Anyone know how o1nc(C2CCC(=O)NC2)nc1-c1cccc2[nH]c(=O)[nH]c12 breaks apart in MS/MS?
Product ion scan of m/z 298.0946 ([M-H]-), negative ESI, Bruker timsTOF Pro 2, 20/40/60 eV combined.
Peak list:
dominant (>30%): 298.094 [C14H12N5O3-], 255.089 [C13H11N4O2-], 200.034, 157.028, 132.033
intermediate (5-30%): 227.057 [C11H7N4O2-], 212.083, 174.031, 129.034
